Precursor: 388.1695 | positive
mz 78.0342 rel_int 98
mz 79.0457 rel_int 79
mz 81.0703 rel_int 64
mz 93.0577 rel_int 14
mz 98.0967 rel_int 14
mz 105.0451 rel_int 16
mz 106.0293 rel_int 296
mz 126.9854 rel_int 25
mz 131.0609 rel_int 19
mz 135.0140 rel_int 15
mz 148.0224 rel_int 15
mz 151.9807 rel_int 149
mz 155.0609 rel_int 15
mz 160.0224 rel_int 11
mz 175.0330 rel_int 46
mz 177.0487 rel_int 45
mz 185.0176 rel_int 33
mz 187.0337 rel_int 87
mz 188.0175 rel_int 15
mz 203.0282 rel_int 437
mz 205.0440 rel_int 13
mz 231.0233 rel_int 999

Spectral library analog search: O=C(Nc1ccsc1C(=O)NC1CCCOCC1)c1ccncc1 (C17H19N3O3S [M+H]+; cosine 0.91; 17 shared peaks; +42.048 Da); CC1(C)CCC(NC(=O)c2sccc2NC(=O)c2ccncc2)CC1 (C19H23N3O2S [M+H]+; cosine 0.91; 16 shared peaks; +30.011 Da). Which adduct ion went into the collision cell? [M+H]+. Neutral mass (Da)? 387.1617. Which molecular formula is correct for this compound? C20H25N3O3S. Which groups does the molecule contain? amide; pyridine; thiophene. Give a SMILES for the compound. CC(C)OC1CCC(NC(=O)c2sccc2NC(=O)c2ccncc2)CC1. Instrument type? Bruker timsTOF Pro 2. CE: 60 eV. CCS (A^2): 211.2.
